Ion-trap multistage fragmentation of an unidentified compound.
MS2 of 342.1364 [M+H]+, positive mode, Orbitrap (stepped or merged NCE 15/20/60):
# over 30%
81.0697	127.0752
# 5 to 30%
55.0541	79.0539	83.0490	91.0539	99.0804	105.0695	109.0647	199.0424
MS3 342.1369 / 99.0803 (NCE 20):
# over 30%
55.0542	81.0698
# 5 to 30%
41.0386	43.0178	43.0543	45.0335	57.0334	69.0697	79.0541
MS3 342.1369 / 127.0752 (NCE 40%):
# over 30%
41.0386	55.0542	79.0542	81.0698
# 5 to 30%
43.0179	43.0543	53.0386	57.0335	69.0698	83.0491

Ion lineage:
C16H24NO5S+, minus C10H13NO4S gives C6H11O+
C16H24NO5S+, minus C9H13NO3S gives C7H11O2+
Empirical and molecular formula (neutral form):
C16H23NO5S
Resolved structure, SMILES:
COc1ccc(S(=O)(=O)NC(=O)C2CCCOCC2)c(C)c1C
